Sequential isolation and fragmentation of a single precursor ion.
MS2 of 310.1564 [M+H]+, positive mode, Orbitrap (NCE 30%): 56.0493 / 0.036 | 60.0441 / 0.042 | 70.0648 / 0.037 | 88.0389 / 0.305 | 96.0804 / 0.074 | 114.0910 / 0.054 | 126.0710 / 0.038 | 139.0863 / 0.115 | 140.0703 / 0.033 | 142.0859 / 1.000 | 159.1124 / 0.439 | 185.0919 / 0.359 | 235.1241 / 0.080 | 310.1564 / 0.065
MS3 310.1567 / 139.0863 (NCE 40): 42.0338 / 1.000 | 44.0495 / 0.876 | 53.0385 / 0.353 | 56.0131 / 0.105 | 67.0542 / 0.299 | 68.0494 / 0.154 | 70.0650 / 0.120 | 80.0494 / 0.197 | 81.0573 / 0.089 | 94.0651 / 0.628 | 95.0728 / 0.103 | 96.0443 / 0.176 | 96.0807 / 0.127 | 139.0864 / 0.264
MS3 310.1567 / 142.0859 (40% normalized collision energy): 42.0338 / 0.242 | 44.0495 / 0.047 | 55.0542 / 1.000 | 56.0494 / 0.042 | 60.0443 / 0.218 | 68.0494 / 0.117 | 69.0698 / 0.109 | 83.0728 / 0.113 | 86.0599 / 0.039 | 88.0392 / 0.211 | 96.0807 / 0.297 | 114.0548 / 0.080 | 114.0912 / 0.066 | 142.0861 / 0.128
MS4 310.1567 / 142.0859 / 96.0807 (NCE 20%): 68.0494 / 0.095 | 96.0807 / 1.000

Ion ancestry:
C15H21FN3O3+, minus C8H10FNO2 gives C7H11N2O+
C15H21FN3O3+, minus C8H9FN2O gives C7H12NO2+, minus CH2O2 gives C6H10N+
Q: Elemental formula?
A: C15H20FN3O3
Q: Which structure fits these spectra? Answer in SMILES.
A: Cc1cc(F)cc(NC(=O)NC2CCN(CC(=O)O)CC2)c1
